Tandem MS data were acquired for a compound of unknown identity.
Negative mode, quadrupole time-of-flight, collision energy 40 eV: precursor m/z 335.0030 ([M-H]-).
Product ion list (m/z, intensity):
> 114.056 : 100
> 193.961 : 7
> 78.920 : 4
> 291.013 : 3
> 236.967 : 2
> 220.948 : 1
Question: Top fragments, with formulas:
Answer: 291.013 C13H12BrN2O-; 193.961 C8H5BrN-; 114.056 C5H8NO2-; 78.920 Br-
Question: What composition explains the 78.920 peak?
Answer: Br-
Question: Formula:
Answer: C14H13BrN2O3
Question: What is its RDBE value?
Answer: 9
Question: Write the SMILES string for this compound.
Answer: O=C(O)C1CCN(C(=O)c2c[nH]c3ccc(Br)cc23)C1
